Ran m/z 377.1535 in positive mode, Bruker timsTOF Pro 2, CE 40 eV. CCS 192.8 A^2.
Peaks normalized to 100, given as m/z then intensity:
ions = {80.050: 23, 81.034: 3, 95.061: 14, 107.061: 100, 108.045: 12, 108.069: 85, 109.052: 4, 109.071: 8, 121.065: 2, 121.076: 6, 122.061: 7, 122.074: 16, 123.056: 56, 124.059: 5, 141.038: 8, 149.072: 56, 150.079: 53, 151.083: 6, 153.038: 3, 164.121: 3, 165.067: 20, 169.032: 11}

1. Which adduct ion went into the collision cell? [M+H]+
2. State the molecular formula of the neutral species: C19H24N2O4S
3. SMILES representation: CCCOc1cc(C)c(C)cc1S(=O)(=O)Nc1ccc(NC(C)=O)cc1
